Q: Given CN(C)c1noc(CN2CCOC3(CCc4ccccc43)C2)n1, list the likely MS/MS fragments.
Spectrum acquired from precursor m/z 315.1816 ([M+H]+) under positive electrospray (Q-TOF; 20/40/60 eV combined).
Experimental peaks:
Product m/z: 129.0706,202.1232,128.0627,189.1156,127.0549,158.0973,315.1817,74.0601,187.1193,117.0704,131.0842,169.1089,156.0812,186.1119,157.0883,143.0736,188.1070,141.1140,230.1173
I(rel): 100,99,47,18,17,15,12,8,5,5,5,4,4,3,3,3,3,2,2
Ion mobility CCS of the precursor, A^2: 175.1
